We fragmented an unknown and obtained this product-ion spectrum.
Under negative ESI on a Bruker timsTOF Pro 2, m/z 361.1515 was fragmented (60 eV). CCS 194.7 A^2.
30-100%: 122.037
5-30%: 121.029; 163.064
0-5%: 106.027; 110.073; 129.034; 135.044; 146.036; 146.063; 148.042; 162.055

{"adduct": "[M+HCOO]-", "neutral_mass": "316.1535", "precursor_ion": "C17H21N4O5-", "fragments": "163.064 C7H7N4O-, 122.037 C5H4N3O-, 121.029 C7H5O2-", "formula": "C16H20N4O3", "rdbe": "9", "groups": "methoxy, urea, benzene ring, pyrazole", "smiles": "CCn1cc(NC(=O)NC2COc3c(cccc3OC)C2)cn1"}
